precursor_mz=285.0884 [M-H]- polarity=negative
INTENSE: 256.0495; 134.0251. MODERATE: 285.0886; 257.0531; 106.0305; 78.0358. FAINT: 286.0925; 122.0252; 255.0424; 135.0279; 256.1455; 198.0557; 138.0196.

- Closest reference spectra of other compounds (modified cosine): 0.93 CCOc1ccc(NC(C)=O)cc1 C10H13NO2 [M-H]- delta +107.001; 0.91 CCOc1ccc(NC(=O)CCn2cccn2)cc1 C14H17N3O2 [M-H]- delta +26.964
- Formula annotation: C15H14N2O4
- Which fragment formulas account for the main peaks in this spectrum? 256.0495 C13H8N2O4-, 134.0251 C7H4NO2-, 106.0305 C6H4NO-
- What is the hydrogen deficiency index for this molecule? 10
- Detected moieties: amide, nitro, benzene ring
- Suggested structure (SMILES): CCOc1ccc(NC(=O)c2ccc([N+](=O)[O-])cc2)cc1
- MS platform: Bruker timsTOF Pro 2
- Collision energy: stepped 20/40/60 eV
- CCS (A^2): 169.2
